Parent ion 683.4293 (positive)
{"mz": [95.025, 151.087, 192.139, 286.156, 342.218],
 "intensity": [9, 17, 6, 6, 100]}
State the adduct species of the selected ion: [2M+H]+
Which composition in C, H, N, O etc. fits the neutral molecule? C20H27N3O2
Functional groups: amide, benzene ring, piperidine, pyrazole
Resolved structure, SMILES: CC(C)(C)n1cc(C(=O)N2CCC(COc3ccccc3)CC2)cn1
Name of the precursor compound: 1-(1-tert-butyl-1H-pyrazole-4-carbonyl)-4-(phenoxymethyl)piperidine
Instrument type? Bruker timsTOF Pro 2
Collision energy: 20/40/60 eV combined
Collision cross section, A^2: 276.3
